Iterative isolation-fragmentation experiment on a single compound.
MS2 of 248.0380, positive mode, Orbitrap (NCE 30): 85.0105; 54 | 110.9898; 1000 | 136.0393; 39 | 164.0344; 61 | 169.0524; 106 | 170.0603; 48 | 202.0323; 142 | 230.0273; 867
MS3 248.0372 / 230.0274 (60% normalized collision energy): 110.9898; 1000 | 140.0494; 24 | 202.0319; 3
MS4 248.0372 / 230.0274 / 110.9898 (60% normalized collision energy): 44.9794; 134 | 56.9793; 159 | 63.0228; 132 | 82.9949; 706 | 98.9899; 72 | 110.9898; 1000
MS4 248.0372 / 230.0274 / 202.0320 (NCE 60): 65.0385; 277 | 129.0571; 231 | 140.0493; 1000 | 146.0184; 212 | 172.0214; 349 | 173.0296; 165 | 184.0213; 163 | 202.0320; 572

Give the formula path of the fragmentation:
C12H10NO3S+, minus H2O gives C12H8NO2S+, minus C7H5NO gives C5H3OS+
C12H10NO3S+, minus H2O gives C12H8NO2S+, minus CO gives C11H8NOS+
What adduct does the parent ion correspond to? [M+H]+. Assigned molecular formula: C12H9NO3S. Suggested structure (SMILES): O=C(O)c1cccc(NC(=O)c2cccs2)c1.
